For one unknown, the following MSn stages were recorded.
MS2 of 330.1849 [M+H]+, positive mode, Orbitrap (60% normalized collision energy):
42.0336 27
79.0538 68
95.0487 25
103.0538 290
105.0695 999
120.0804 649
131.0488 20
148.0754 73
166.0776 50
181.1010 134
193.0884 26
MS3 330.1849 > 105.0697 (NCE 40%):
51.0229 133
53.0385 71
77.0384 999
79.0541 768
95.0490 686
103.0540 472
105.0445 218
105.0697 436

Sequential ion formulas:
C23H24NO+ -(C15H15NO)-> C8H9+
{"formula": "C23H23NO", "smiles": "CC(NC(=O)C(C)(c1ccccc1)c1ccccc1)c1ccccc1"}
